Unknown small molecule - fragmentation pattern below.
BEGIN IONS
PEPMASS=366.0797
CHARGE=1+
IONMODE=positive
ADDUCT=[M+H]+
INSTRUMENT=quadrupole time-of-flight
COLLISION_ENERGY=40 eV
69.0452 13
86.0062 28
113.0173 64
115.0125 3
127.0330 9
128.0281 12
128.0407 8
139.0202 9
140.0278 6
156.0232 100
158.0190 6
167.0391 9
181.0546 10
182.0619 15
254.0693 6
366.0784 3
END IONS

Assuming [M+H]+, subtracting the adduct gives 366.0797 - 1.0073 = 365.0724 Da for the neutral.
125 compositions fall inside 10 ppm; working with C15H16ClN5O2S (+3.0 ppm; RDBE 10).
Main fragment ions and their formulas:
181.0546 C7H9N4S+, loss of C8H8ClNO2
167.0391 C6H7N4S+, loss of C9H10ClNO2
140.0278 C5H6N3S+, loss of C10H11ClN2O2
69.0452 C3H5N2+, loss of C12H12ClN3O2S
Structure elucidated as COc1ccc(Cl)cc1NC(=O)CN(C)c1nn2cc(C)nc2s1; its formula is C15H16ClN5O2S.
